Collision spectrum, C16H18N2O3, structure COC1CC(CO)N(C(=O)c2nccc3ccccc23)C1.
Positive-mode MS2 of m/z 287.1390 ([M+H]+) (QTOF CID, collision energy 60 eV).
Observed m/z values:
abundant (> 30 %): [128.0502 [C9H6N+]]
less abundant (5–30 %): [77.0398 [C6H5+] / 101.0394]
low abundance (≤ 5 %): [75.0240 / 82.0662 [C5H8N+]]
Ion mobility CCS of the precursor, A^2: 162.2
